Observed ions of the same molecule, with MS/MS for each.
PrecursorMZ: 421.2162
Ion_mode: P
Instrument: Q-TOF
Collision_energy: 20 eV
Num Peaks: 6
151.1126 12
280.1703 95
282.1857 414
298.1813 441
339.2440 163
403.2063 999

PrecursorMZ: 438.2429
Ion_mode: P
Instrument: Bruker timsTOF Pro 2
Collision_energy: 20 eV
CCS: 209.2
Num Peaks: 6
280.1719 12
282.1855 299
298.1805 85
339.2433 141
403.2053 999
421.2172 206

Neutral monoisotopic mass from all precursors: 420.2089 from 421.2162 as [M+H]+; 420.2091 from 438.2429 as [M+NH4]+.
Elemental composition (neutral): C22H32N2O4S. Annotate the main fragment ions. from the [M+NH4]+ precursor, 421.2172 C22H33N2O4S+; 403.2053 C22H31N2O3S+; 298.1805 C19H24NO2+; 282.1855 C19H24NO+. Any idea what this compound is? 3-hydroxy-N-[(4-{[(propan-2-yl)sulfamoyl]methyl}phenyl)methyl]adamantane-1-carboxamide. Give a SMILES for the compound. CC(C)NS(=O)(=O)Cc1ccc(CNC(=O)C23CC4CC(CC(O)(C4)C2)C3)cc1.
